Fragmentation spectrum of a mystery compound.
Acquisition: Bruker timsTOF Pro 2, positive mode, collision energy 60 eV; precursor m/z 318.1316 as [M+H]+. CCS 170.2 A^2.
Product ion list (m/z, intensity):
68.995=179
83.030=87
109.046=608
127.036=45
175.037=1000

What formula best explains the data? C15H18F3NO3. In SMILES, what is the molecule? CN(Cc1ccc(OC(F)(F)F)cc1)C(=O)C1CCOCC1.
